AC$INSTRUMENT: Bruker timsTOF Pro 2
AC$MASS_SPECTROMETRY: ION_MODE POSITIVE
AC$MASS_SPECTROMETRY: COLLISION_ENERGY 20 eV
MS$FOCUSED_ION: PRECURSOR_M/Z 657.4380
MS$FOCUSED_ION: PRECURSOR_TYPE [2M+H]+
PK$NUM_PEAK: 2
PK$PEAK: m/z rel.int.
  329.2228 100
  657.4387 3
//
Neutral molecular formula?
C20H28N2O2
